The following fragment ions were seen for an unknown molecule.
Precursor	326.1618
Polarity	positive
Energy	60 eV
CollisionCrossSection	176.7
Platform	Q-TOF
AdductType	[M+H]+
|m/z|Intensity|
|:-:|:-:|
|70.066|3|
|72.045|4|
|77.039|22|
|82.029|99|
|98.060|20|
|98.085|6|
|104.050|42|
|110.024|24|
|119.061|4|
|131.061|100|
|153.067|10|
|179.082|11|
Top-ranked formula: C17H19N5O2. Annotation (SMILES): Cc1cc(C(=O)N2CCN(Cc3nc4ccccc4[nH]3)CC2)on1.
